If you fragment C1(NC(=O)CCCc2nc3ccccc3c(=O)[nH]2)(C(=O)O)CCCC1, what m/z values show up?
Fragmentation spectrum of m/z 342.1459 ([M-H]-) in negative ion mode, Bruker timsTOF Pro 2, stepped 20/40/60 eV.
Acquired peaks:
[128.072, 0.72] [C6H10NO2-] [159.057, 0.84] [C9H7N2O-] [171.056, 0.15] [C10H7N2O-] [185.072, 0.07] [C11H9N2O-] [213.067, 1.00] [C12H9N2O2-] [298.155, 0.04] [C17H20N3O2-] [324.135, 0.08] [C18H18N3O3-] [342.145, 0.74] [C18H20N3O4-]
CCS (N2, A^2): 180.5
